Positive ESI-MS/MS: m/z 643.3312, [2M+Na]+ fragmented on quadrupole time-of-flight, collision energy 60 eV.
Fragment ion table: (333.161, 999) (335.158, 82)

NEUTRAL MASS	310.1715
FORMULA	C16H26N2O2S
FRAGMENTS	333.161 C16H26N2NaO2S+
